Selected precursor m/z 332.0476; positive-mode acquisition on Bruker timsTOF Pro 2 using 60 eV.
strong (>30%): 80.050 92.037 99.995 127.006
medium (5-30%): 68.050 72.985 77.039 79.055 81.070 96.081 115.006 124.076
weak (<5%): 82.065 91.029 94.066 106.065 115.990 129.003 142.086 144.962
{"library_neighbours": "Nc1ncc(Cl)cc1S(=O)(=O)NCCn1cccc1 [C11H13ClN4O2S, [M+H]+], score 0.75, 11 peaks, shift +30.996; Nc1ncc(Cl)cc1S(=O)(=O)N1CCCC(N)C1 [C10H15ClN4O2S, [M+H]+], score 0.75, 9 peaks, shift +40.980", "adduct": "[M+H]+", "candidate_formulas": "C12H14ClN3O4S (+2.9 ppm), C9H9F4N3O6 (-7.3 ppm), C15H7F6NO (-8.6 ppm); 94 CHNOPSFCl formulas within 10 ppm", "formula": "C12H14ClN3O4S", "fragments": "124.076 C7H10NO+; 96.081 C6H10N+; 92.037 C5H4N2+; 81.070 C6H9+; 80.050 C5H6N+; 79.055 C6H7+; 77.039 C6H5+; 68.050 C4H6N+", "rdbe": "7", "smiles": "Nc1ncc(Cl)cc1S(=O)(=O)N1C2CCC1C(C(=O)O)C2"}
